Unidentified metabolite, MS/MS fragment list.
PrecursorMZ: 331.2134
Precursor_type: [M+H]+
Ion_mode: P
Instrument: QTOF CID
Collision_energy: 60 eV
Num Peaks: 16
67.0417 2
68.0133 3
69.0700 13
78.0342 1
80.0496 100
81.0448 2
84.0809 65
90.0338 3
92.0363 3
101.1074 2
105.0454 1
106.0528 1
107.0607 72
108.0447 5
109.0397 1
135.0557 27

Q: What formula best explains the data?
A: C18H26N4O2
Q: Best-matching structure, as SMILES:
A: O=C(NC1CCCN(C(=O)C2CCCC2)C1)c1c[nH]nc1C1CC1
